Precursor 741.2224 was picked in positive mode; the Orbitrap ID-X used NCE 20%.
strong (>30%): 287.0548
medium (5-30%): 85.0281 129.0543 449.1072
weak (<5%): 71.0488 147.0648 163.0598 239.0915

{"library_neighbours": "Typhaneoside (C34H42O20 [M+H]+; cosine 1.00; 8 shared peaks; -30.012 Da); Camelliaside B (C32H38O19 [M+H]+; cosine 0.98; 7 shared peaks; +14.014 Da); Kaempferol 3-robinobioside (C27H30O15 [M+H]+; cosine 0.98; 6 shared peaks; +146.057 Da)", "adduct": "[M+H]+", "formula": "C33H40O19", "class": "Flavonoids / Flavonoid glycosides", "np_class": "Shikimates and Phenylpropanoids / Flavonoids / Flavonols", "name": "Clitorin", "smiles": "CC1OC(OCC2OC(Oc3c(-c4ccc(O)cc4)oc4cc(O)cc(O)c4c3=O)C(OC3OC(C)C(O)C(O)C3O)C(O)C2O)C(O)C(O)C1O"}
